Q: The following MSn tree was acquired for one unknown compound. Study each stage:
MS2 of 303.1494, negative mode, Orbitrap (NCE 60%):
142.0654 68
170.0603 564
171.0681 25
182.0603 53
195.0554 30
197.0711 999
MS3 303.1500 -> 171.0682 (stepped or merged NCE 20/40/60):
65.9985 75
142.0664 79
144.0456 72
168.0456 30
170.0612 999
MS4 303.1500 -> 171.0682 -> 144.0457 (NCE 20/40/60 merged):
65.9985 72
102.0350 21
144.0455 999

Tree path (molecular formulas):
C20H19N2O- -(C9H10N)-> C11H9NO- -(C2H3)-> C9H6NO-
ADDUCT	[M-H]-
FORMULA	C20H20N2O
SMILES	O=c1c2c([nH]c3ccccc13)CCN(Cc1ccc(C)cc1)C2
